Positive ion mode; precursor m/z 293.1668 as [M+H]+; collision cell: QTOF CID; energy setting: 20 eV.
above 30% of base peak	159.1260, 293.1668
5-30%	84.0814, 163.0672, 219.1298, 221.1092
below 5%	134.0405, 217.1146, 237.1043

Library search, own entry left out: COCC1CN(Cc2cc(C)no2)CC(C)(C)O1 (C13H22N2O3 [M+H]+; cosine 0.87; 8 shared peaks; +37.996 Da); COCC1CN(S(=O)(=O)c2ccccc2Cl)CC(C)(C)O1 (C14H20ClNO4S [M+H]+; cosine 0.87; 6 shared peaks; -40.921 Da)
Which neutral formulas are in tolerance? C17H25O2P (+1.1 ppm), C16H21FN2O2 (+2.8 ppm), C16H24N2OS (-4.8 ppm), C11H22ClFN6 (+5.7 ppm), C11H24N4O3S (+8.9 ppm); 15 CHNOPSFCl formulas within 10 ppm
What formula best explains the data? C16H21FN2O2
Annotated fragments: 237.1043 C12H14FN2O2+, 221.1092 C12H14FN2O+, 219.1298 C13H16FN2+, 217.1146 C13H14FN2+, 163.0672 C9H8FN2+, 159.1260 C8H17NO2+, 134.0405 C8H5FN+, 84.0814 C5H10N+
Determine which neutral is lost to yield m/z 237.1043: C4H8
Hydrogen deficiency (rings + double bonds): 7
Predicted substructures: methoxy, tertiary amine, nitrile, benzene ring, morpholine, aryl fluoride
Proposed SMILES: COCC1CN(Cc2ccc(C#N)c(F)c2)CC(C)(C)O1
